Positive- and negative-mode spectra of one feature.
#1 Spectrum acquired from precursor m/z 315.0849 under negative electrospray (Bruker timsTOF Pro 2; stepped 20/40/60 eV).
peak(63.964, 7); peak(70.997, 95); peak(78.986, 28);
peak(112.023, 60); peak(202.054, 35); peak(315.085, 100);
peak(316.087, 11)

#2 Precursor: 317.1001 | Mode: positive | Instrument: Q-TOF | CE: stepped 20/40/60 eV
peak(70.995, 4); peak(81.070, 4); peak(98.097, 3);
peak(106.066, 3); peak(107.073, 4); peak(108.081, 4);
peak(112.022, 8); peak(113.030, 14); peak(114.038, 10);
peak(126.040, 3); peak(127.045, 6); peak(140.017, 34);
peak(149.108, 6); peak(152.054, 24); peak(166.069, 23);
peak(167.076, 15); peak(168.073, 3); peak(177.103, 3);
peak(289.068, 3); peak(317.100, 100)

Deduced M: 316.0922 from 315.0849 as [M-H]-; 316.0928 from 317.1001 as [M+H]+.
1. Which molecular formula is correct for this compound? C13H20N2O3S2
2. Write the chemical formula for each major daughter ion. from the [M-H]- precursor, 202.054 C8H12NO3S-, 112.023 C5H6NS-, 78.986 CH3O2S-, 70.997 C3H3S-, 63.964 O2S-
3. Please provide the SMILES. C(=O)(NCC1(CS(C)(=O)=O)CCC1)c1sc(C)nc1C
